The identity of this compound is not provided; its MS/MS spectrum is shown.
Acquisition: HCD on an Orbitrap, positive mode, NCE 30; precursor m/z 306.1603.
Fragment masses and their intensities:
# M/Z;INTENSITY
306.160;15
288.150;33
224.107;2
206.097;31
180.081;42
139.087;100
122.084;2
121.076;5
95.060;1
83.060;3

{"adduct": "[M+H]+", "formula": "C19H19N3O", "groups": "alcohol; benzene ring; indole; pyrazole", "smiles": "c1cccc2c3ccccc3n(CC(O)Cn3ccc(C)n3)c12"}
